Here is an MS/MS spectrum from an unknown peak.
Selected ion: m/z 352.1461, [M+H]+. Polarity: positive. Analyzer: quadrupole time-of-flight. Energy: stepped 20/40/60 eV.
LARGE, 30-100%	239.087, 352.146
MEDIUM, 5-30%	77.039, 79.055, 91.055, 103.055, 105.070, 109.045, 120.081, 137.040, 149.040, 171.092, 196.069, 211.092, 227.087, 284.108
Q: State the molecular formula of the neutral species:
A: C20H18FN3O2
Q: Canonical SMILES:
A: O=C(NCc1cccc(Cn2cccn2)c1)C1Cc2cc(F)ccc2O1
